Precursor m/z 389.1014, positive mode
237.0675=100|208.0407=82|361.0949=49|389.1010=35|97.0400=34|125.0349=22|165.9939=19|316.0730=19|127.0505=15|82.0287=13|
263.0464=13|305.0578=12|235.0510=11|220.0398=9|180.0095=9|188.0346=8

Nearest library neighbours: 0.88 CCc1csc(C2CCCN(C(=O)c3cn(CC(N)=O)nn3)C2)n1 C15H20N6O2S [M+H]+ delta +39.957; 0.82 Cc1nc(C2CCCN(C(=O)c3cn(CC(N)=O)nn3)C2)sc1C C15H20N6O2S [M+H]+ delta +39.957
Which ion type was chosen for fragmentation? [M+H]+
Exact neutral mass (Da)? 388.0929
MolecularFormula: C14H15F3N6O2S
Formula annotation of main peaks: 263.0464 C10H10F3N2OS+, 237.0675 C9H12F3N2S+, 208.0407 C8H9F3NS+, 165.9939 C5H3F3NS+, 82.0287 C4H4NO+
What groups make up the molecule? amide, piperidine, thiazole, trifluoromethyl
Structure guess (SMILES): NC(=O)Cn1cc(C(=O)N2CCCC(c3nc(C(F)(F)F)cs3)C2)nn1
Instrument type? Bruker timsTOF Pro 2
CE: stepped 20/40/60 eV
Collision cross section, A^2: 181.4
